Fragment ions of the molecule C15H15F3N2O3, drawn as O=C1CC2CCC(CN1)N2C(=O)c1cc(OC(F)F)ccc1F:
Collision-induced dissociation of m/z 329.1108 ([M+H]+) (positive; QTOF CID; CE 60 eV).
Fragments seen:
189.0160:86 175.0366:3 161.0211:6 141.0269:5 139.0195:100 138.0357:2 133.0264:10 127.0357:10 121.0087:6 113.0200:40 111.0245:19 110.0167:7 109.0449:2 83.0292:13 82.0652:14 80.0494:6 79.0541:14 77.0387:24 67.0415:3
